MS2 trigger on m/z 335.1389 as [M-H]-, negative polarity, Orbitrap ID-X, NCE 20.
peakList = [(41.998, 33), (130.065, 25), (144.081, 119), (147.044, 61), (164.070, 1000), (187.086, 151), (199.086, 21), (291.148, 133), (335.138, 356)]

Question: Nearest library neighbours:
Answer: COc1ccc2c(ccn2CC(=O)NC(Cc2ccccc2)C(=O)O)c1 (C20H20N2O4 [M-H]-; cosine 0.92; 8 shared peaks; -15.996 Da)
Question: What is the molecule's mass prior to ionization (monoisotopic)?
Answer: 336.1474
Question: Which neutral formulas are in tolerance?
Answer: C14H21N6O2P (-0.5 ppm), C10H18F2N8O3 (-2.4 ppm), C18H22F2N2S (-3.0 ppm), C20H20N2O3 (-3.6 ppm); 28 CHNOPSFCl formulas within 5 ppm
Question: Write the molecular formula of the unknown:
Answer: C20H20N2O3
Question: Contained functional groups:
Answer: carboxylic acid; amide; benzene ring; indole
Question: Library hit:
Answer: EiM08-12773
Question: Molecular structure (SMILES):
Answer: Cc1cc2ccccc2n1CC(=O)NC(Cc1ccccc1)C(=O)O
